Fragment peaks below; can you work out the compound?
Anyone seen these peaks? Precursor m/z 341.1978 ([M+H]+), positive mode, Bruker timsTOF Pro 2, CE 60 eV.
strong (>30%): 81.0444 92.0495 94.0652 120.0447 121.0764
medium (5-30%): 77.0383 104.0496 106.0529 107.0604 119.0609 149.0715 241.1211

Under [M+H]+, neutral M equals 341.1978 - 1.0073 = 340.1905 Da.
Q: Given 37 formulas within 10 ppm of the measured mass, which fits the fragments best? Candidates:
C19H24N4O2 +1.8 ppm, 100%
C14H25ClN8 +4.3 ppm, 98%
C12H21FN10O +6.3 ppm, 100%
Product-ion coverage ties C19H24N4O2 with C12H21FN10O; formula assigned as C19H24N4O2 (+1.8 ppm, RDBE 10).
Main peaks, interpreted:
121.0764 C7H9N2+, loss of C12H16N2O2
120.0447 C7H6NO+, loss of C12H19N3O
119.0609 C7H7N2+, loss of C12H18N2O2
106.0529 C6H6N2+, loss of C13H19N2O2
104.0496 C7H6N+, loss of C12H19N3O2
94.0652 C6H8N+, loss of C13H17N3O2
92.0495 C6H6N+, loss of C13H19N3O2
81.0444 C4H5N2+, loss of C15H20N2O2
77.0383 C6H5+, loss of C13H20N4O2; phenyl
Annotation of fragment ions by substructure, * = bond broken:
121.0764 *C1CCn2cncc2C1
119.0609 *C1CCn2cncc2C1
106.0529 *CCn1cncc1C*
94.0652 *Nc1ccc(*)cc1
All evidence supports C19H24N4O2 with the connectivity CCC(C)NC(=O)c1ccc(NC(=O)C2CCn3cncc3C2)cc1.
